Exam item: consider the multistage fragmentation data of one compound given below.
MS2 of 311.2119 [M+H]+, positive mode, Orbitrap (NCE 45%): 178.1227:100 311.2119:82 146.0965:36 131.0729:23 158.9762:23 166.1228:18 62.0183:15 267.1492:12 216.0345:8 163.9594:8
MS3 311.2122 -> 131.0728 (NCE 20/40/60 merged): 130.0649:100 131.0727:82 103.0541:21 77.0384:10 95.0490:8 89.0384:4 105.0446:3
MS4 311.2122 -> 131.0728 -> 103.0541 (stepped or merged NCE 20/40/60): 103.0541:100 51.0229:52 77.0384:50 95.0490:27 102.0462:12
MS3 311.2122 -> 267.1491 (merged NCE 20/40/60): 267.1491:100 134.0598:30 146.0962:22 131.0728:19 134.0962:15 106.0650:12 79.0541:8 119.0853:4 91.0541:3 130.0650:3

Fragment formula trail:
C20H27N2O+ -(C11H18NO)-> C9H9N+ -(CH2N)-> C8H7+
C20H27N2O+ -(C3H8)-> C17H19N2O+
Proposed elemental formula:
C20H26N2O
Deduced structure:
CCN(CC)c1ccc(C=Nc2c(C)cc(C)cc2C)c(O)c1
